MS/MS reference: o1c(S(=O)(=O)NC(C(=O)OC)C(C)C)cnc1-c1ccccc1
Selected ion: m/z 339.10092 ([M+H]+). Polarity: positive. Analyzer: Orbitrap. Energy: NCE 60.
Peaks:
LARGE [>30%] | 146.05972 [C9H8NO+], 104.04910, 116.04912 [C8H6N+], 105.03316
MEDIUM [5-30%] | 91.05386, 145.05187 [C9H7NO+], 117.05694 [C8H7N+], 161.04683
